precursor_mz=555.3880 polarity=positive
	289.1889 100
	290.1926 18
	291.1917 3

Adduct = [2M+Na]+
Formula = C15H26N2O2
Fragments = 289.1889 C15H26N2NaO2+
Instrument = Bruker timsTOF Pro 2
Collision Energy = 40 eV
Ccs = 238.9
